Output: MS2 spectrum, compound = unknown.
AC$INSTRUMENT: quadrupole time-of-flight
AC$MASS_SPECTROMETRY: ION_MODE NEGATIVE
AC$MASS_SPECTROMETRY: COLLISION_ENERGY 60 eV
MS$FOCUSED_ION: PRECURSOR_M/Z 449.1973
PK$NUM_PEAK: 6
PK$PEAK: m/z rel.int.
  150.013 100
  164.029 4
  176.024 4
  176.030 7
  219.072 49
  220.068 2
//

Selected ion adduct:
[M+HCOO]-
Formula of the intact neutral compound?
C19H28N6O2S
Identify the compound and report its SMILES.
N(C)(C)C(=O)C(CC(C)C)NC(=O)N1CCN(c2ncnc3sccc23)CC1
